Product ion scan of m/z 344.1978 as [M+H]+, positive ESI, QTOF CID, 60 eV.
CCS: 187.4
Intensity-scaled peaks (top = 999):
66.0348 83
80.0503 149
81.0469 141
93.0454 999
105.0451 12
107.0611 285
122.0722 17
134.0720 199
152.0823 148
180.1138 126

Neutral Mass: 343.1896
Candidate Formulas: C19H25N3O3 (+2.7 ppm), C13H26N7O2P (+5.7 ppm), C12H22FN9O2 (+7.2 ppm), C16H26F5NO (-8.5 ppm), C12H30N3O6P (+9.6 ppm); 40 CHNOPSFCl formulas within 10 ppm
Formula: C19H25N3O3
Fragments: 180.1138 C9H14N3O+; 152.0823 C7H10N3O+; 134.0720 C7H8N3+; 107.0611 C6H7N2+; 93.0454 C5H5N2+; 80.0503 C5H6N+; 66.0348 C4H4N+
Name: 2-[2-(ethoxymethyl)-6-methylpyrimidin-4-yl]-1-(furan-2-yl)-7-oxa-2-azaspiro[3.5]nonane
Smiles: CCOCc1nc(C)cc(N2CC3(CCOCC3)C2c2ccco2)n1
